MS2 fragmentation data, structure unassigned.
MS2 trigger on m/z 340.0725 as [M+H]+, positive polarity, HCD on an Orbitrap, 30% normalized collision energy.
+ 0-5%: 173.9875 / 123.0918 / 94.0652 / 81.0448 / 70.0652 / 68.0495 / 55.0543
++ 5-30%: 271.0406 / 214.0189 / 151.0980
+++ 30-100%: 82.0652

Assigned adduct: [M+H]+. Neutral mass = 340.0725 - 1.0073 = 339.0652 Da.
The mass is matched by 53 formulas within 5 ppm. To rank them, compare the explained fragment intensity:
C13H15ClN5O2P +0.1 ppm, 100%
C14H15Cl2N5O -0.4 ppm, 100%
C9H14FN5O6S +1.0 ppm, 100%
Parsimony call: C14H15Cl2N5O (-0.4 ppm, RDBE 9) beats C13H15ClN5O2P, which covers the fragments equally but needs more heteroatom kinds.
Observed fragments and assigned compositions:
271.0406 C12H13Cl2N2O+, loss of C2H3N3
173.9875 C7H6Cl2N+, loss of C7H10N4O
151.0980 C7H11N4+, loss of C7H5Cl2NO
94.0652 C6H8N+, loss of C8H8Cl2N4O
82.0652 C5H8N+, loss of C9H8Cl2N4O
81.0448 C4H5N2+, loss of C10H11Cl2N3O
70.0652 C4H8N+, loss of C10H8Cl2N4O; pyrrolinium (proline/pyrrolidine immonium)
Give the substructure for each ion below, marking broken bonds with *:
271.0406 *C1CCN(CC(=O)Nc2ccc(Cl)cc2Cl)C1
151.0980 *CN1CCC(n2ccnn2)C1
82.0652 *CN1CCC(*)C1
70.0652 *C1CCN(*)C1
Pretty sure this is O=C(CN1CCC(n2ccnn2)C1)Nc1ccc(Cl)cc1Cl - formula checks out as C14H15Cl2N5O.
